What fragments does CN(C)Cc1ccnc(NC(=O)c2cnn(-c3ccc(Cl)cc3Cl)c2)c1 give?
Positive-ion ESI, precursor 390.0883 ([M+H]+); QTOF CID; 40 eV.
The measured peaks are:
<peaks>
210.9831   3
212.9988   5
238.9780   100
315.0210   14
333.0314   7
372.0792   4
</peaks>
CCS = 205.7
